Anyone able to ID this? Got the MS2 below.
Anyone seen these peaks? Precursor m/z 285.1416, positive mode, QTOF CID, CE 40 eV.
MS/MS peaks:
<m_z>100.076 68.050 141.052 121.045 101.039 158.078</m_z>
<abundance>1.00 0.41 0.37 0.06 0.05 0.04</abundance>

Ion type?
[M+H]+
What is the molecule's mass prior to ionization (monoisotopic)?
284.1336
Which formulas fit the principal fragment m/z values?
158.078 C8H10F2N+, 141.052 C8H7F2+, 101.039 C8H5+, 100.076 C5H10NO+, 68.050 C4H6N+
Formula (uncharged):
C14H18F2N2O2
What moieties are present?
amide; methoxy; secondary amine; benzene ring; pyrrolidine; aryl fluoride
Structure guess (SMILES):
COC1CNC(C(=O)NCCc2c(F)cccc2F)C1
